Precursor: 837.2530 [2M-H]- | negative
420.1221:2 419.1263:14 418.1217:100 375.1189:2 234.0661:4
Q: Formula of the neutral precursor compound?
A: C23H21N3O3S
Q: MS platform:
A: Bruker timsTOF Pro 2
Q: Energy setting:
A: 20/40/60 eV combined
Q: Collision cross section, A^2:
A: 282.8
